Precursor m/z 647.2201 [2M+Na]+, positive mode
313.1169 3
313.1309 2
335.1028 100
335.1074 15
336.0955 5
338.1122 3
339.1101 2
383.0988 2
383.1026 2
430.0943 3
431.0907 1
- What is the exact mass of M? 312.1144
- Which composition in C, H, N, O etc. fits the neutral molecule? C14H20N2O4S
- Calculated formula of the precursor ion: C28H40N4NaO8S2+
- Instrument: Bruker timsTOF Pro 2
- Energy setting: 20 eV
- CCS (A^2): 242.3
